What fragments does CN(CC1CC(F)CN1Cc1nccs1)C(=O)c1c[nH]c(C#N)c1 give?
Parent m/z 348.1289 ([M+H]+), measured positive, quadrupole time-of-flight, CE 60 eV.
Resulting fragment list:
strong (>30%): 94.066 [C6H8N+] 98.006 114.072 [C6H9FN+] 119.025 [C6H3N2O+]
medium (5-30%): 80.049 [C5H6N+] 82.065 [C5H8N+] 86.006 [C3H4NS+] 91.029 [C5H3N2+] 96.081 [C6H10N+] 102.072 [C5H9FN+] 112.022 116.088 [C6H11FN+]
weak (<5%): 81.057 132.056 [C7H6N3+] 220.088 [C11H11FN3O+]
CCS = 181.0
